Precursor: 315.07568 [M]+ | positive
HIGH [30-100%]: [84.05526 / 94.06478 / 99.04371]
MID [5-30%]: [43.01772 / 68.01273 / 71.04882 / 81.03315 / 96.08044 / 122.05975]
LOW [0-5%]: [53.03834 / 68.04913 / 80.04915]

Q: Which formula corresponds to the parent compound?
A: C11H15N4O5S+
Q: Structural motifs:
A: carboxylic acid, lactam, sulfone
Q: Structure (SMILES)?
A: C[n+]1ccn(CC2(C)C(C(=O)O)N3C(=O)CC3S2(=O)=O)n1
Q: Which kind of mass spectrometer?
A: Orbitrap ID-X
Q: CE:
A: 60% (normalized)
